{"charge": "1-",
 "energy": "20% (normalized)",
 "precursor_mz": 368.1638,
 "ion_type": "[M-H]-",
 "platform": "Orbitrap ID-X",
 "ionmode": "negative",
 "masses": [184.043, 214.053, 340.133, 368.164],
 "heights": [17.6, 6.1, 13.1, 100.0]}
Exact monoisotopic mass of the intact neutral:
369.1722
Candidate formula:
C17H27N3O4S
Is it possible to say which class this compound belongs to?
Benzoic acids and derivatives
Notes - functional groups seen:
amide; sulfone; methoxy; tertiary amine; aniline nitrogen; benzene ring; pyrrolidine
Name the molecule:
amisulpride
In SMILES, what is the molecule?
CCN1CCCC1CNC(=O)c1cc(S(=O)(=O)CC)c(N)cc1OC
